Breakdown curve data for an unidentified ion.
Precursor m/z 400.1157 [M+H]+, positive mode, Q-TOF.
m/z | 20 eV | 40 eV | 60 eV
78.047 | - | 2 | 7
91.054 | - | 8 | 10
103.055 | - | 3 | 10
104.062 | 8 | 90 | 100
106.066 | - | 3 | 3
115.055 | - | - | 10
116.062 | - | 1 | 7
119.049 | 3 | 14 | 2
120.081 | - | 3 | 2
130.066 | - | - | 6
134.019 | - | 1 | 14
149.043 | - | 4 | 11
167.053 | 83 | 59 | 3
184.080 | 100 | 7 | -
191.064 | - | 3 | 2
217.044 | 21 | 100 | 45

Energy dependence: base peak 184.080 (C9H14NOS+) at low CE -> 104.062 (C8H8+) at high CE.
{"fragments": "217.044 C11H9N2OS+; 184.080 C9H14NOS+; 167.053 C9H11OS+; 149.043 C9H9S+; 134.019 C8H6S+; 119.049 C8H7O+; 104.062 C8H8+; 103.055 C8H7+", "formula": "C20H21N3O2S2", "smiles": "Cc1ccccc1-c1cnc(NC(=O)NC(CS(C)=O)c2ccccc2)s1"}
